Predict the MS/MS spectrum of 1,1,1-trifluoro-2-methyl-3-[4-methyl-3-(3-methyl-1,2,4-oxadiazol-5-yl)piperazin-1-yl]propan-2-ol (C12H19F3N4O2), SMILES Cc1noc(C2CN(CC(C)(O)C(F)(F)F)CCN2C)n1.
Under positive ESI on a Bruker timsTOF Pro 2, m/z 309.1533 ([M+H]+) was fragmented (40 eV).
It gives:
70.0655, 282 | 79.0354, 23 | 97.0769, 54 | 98.0843, 630 | 127.0372, 35 | 154.0478, 27 | 182.0794, 1000 | 210.0981, 60 | 225.1216, 770
Ion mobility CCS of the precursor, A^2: 158.9
